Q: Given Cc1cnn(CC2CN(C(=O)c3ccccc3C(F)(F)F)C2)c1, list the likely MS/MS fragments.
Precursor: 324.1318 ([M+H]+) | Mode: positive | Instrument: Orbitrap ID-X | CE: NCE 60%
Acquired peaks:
53.0383 = 12, 68.0491 = 2, 71.0488 = 2, 73.0444 = 10, 83.0600 = 7, 95.0600 = 29, 121.0757 = 2, 123.0913 = 4, 130.0284 = 6, 135.0913 = 11, 145.0256 = 23, 153.1019 = 16, 173.0206 = 100, 182.0409 = 7
